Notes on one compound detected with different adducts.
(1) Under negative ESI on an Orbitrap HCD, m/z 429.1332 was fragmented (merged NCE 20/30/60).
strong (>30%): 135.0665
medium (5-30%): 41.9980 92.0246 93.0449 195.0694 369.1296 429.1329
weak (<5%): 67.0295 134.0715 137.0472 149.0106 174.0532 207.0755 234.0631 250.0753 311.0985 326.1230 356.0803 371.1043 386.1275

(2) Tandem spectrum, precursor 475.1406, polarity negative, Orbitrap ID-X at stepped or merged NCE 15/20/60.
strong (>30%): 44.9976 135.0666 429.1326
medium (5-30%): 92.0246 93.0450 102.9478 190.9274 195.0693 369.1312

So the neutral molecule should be 430.1405 from 429.1332 as [M-H]-, 430.1424 from 475.1406 as [M+HCOO]-.
formula	C19H22N6O4S
fragments	from the [M+HCOO]- precursor, 369.1312 C17H17N6O4-
name	N-(3,4-DIMETHOXYPHENYL)-2-[3-OXO-7-(THIOMORPHOLIN-4-YL)-2H,3H-[1,2,4]TRIAZOLO[4,3-A]PYRIMIDIN-2-YL]ACETAMIDE
smiles	COc1ccc(NC(=O)Cn2nc3nc(N4CCSCC4)ccn3c2=O)cc1OC
